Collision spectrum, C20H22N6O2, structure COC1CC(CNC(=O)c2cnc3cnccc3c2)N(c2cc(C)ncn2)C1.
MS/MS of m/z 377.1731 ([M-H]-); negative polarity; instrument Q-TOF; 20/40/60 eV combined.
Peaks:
377.173   100 / 345.147   89 / 198.068   5 / 185.059   9 / 172.052   7 / 134.072   2 / 129.045   41 / 108.057   14
CCS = 203.7
